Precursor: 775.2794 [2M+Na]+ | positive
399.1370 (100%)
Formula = C19H24N2O4S
Instrument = Bruker timsTOF Pro 2
Collision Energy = stepped 20/40/60 eV
Ccs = 269.1
